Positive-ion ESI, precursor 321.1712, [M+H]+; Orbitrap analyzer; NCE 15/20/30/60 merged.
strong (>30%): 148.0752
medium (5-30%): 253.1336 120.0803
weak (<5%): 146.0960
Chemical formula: C19H20N4O
Propose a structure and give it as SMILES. CN(C)c1ccc(C(=O)Nc2ccc(Cn3ccnc3)cc2)cc1
Name: 4-(dimethylamino)-N-[4-(1H-imidazol-1-ylmethyl)phenyl]benzamide
